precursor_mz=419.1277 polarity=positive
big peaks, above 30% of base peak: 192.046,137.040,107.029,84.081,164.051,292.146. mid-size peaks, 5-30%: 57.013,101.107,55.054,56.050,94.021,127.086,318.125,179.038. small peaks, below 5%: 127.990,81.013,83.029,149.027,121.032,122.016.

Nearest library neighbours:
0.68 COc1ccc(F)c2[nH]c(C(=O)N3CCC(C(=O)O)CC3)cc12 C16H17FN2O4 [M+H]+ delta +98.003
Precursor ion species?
[M+H]+
Formula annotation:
C20H20ClFN4O3
What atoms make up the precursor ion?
C20H21ClFN4O3+
Signature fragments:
84.081 = tetrahydropyridinium (piperidine type)
What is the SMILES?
COc1ccc(F)c2[nH]c(C(=O)NC3CCN(C(=O)c4cc(Cl)c[nH]4)CC3)cc12
Compound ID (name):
N-[1-(4-chloro-1H-pyrrole-2-carbonyl)piperidin-4-yl]-7-fluoro-4-methoxy-1H-indole-2-carboxamide
Which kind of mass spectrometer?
Orbitrap ID-X, MSn scans merged into one pseudo-MS2
Which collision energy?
merged NCE 20/30/40/60
